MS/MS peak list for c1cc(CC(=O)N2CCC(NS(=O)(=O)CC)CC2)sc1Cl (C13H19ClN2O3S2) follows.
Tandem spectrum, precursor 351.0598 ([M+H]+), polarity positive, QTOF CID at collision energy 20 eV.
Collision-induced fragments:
over 30% | 84.082 [C5H10N+]; 242.041 [C11H13ClNOS+]; 351.061 [C13H20ClN2O3S2+]
5 to 30% | 130.972 [C5H4ClS+]; 171.999 [C7H7ClNS+]; 193.101 [C7H17N2O2S+]; 199.994 [C8H7ClNOS+]
up to 5% | 110.061 [C6H8NO+]; 158.967 [C6H4ClOS+]; 187.994 [C7H7ClNOS+]; 219.081 [C8H15N2O3S+]; 287.090 [C12H19N2O2S2+]
